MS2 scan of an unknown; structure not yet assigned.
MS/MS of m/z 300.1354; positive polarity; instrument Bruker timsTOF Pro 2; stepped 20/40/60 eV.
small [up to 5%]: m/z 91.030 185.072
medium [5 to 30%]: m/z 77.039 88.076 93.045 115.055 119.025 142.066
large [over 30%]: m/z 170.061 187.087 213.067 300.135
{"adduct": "[M+H]+", "formula": "C16H17N3O3", "name": "1-(6-phenoxypyridin-2-yl)-3-[(1s,3s)-3-hydroxycyclobutyl]urea", "smiles": "O=C(Nc1cccc(Oc2ccccc2)n1)NC1CC(O)C1"}
